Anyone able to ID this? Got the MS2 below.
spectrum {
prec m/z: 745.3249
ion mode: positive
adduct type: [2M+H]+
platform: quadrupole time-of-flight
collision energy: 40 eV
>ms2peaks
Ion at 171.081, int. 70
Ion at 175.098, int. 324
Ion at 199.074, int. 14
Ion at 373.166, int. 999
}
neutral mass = 372.1586
precursor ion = C44H41N8O4+
fragments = 373.166 C22H21N4O2+; 175.098 C9H11N4+; 171.081 C12H11O+
formula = C22H20N4O2
rdbe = 15
groups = amide, methoxy, benzene ring
smiles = COc1ccc2cccc(CC(=O)Nc3cccc(-c4n[nH]c(C)n4)c3)c2c1
name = 2-(7-methoxynaphthalen-1-yl)-N-[3-(5-methyl-1H-1,2,4-triazol-3-yl)phenyl]acetamide
